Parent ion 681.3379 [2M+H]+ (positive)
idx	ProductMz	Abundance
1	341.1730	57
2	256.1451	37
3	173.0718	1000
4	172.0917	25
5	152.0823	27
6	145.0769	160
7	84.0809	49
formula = C17H20N6O2
precursor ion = C34H41N12O4+
groups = amide, aniline nitrogen, nitrile, benzene ring, piperidine
smiles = CN(C)c1cc(C#N)cc(C(=O)N2CCCCC2c2nc(=O)[nH][nH]2)c1
instrument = Bruker timsTOF Pro 2
collision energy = 60 eV
ccs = 254.9
